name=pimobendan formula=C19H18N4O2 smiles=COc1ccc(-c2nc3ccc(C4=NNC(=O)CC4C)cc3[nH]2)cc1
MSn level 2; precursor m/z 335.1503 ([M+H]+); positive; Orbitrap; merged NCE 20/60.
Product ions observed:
Tall, > 30 %: 319.119 / 335.150
Medium, 5–30 %: 224.095 / 249.102 / 250.098 / 291.125 / 292.133
Short, ≤ 5 %: 263.118 / 320.127
